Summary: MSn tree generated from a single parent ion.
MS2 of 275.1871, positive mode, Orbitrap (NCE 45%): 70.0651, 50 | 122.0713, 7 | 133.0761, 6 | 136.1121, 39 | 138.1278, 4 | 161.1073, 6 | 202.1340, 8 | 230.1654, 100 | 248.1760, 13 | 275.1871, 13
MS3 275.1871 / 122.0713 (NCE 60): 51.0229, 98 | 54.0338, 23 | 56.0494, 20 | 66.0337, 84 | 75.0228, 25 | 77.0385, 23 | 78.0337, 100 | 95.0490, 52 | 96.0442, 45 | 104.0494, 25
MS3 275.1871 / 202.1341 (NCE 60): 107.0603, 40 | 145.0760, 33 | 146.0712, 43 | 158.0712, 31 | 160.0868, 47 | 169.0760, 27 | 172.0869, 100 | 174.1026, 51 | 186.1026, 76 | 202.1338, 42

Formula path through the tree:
C15H23N4O+, minus C9H15NO gives C6H8N3+
C15H23N4O+, minus C3H7NO gives C12H16N3+
1. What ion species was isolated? [M+H]+
2. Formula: C15H22N4O
3. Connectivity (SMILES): NC(=O)c1cc(N2CCC(C3CCCN3)CC2)ccn1
